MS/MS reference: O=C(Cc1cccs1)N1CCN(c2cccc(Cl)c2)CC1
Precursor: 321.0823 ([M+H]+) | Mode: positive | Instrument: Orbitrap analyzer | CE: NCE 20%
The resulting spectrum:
97.0105 152 C5H5S+
125.0053 52 C6H5OS+
194.0631 38 C10H12NOS+
195.0682 30 C10H12ClN2+
197.0838 999 C10H14ClN2+
278.0401 114 C14H13ClNOS+
321.0820 708 C16H18ClN2OS+
